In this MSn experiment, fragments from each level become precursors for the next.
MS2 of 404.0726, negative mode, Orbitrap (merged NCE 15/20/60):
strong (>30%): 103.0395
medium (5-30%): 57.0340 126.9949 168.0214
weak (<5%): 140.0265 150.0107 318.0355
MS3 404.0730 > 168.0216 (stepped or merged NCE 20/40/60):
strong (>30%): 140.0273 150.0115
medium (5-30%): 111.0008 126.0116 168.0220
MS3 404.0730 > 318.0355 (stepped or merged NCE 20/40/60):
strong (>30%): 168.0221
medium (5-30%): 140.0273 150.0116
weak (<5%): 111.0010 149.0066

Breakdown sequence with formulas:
C20H19ClNO4S- -(C12H12O3S)-> C8H7ClNO-
1. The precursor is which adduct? [M-H]-
2. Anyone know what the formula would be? C20H20ClNO4S
3. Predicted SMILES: CC(C)(Oc1ccc(Cl)cc1)C(=O)NCC(O)c1ccc(-c2ccsc2)o1
